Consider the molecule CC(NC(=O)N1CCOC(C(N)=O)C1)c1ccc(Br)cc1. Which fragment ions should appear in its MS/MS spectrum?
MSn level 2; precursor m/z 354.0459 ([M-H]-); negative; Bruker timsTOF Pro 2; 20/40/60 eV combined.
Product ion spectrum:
72.009; 33 [C2H2NO2-]
74.025; 60 [C2H4NO2-]
86.025; 55 [C3H4NO2-]
111.056; 82 [C5H7N2O-]
129.067; 999 [C5H9N2O2-]
267.014; 39 [C11H12BrN2O-]
354.043; 73 [C14H17BrN3O3-]
CCS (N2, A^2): 175.7
